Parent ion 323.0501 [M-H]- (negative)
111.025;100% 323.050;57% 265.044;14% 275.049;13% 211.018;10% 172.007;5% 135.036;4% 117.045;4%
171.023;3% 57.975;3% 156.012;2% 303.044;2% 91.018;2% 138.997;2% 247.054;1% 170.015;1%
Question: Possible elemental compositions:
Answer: C9H14ClFN6O2S (+0.7 ppm), C11H18Cl2N4OS (-1.4 ppm), C14H13FN2O4S (-1.9 ppm), C9H16F3O7P (-3.7 ppm); 50 CHNOPSFCl formulas within 5 ppm
Question: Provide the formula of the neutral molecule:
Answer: C14H13FN2O4S
Question: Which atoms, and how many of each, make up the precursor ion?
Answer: C14H12FN2O4S-
Question: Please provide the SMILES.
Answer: COC(=O)c1sc(NC(=O)COc2ccccc2F)nc1C
Question: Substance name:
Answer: methyl 2-{[(2-fluorophenoxy)acetyl]amino}-4-methyl-1,3-thiazole-5-carboxylate
Question: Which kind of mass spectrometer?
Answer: Orbitrap ID-X
Question: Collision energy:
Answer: stepped or merged NCE 20/30/60
